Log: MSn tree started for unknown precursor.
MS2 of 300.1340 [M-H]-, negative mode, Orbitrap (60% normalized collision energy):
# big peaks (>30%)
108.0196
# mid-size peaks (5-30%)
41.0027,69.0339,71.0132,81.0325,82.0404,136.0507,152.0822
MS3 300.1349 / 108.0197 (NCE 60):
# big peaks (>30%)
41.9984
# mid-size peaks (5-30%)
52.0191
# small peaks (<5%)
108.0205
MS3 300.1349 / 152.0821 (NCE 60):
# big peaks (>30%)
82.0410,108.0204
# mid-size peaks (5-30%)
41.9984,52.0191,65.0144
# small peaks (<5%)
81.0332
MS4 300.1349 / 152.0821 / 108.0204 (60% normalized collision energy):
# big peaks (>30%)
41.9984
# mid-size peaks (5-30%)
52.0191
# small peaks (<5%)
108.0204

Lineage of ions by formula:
C16H18N3O3-, minus C12H16O2 gives C4H2N3O-
C16H18N3O3-, minus C9H8O2 gives C7H10N3O-, minus C3H8 gives C4H2N3O-
1. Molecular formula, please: C16H19N3O3
2. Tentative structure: Cc1ccccc1Cn1ccc(NC(=O)CCCC(=O)O)n1
3. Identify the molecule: 5-{[1-(2-methylbenzyl)-1H-pyrazol-3-yl]amino}-5-oxopentanoic acid
